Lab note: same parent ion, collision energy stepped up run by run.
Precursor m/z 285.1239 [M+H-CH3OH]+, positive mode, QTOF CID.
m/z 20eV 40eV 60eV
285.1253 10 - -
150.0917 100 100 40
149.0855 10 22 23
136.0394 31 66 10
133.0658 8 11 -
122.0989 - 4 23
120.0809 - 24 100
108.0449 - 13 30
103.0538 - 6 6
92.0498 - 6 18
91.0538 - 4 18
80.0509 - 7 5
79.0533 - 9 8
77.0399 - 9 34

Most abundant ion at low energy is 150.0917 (C9H12NO+); at high energy it is 120.0809 (C8H10N+).
Interpreted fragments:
150.0917 C9H12NO+; 149.0855 C9H11NO+; 136.0394 C7H6NO2+; 133.0658 C9H9O+; 122.0989 C8H12N+; 120.0809 C8H10N+; 108.0449 C6H6NO+; 92.0498 C6H6N+
Which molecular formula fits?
C17H20N2O4
Structure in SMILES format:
c1cc(C2CCCN2C(=O)c2c[nH]c(C)cc2=O)oc1COC
